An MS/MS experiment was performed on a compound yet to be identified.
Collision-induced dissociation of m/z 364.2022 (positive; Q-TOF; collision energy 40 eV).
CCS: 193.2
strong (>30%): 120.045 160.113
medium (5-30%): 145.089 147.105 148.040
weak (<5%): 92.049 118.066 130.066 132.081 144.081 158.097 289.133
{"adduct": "[M+H]+", "neutral_mass": "363.1947", "fragments": "160.113 C11H14N+, 148.040 C8H6NO2+, 147.105 C10H13N+, 145.089 C10H11N+, 120.045 C7H6NO+, 118.066 C8H8N+", "formula": "C22H25N3O2", "name": "N-cyclopropyl-2-{2-[(5,6,7,8-tetrahydronaphthalen-1-yl)amino]acetamido}benzamide", "smiles": "c1(C(=O)NC2CC2)ccccc1NC(=O)CNc1cccc2c1CCCC2"}
